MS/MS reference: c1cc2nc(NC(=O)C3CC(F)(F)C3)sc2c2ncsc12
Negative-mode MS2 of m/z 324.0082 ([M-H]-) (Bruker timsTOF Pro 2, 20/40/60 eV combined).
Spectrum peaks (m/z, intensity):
173.0059 11
178.9748 4
204.9784 17
205.9858 44
283.9965 8
304.0031 43
324.0096 100
Ion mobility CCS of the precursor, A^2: 170.3
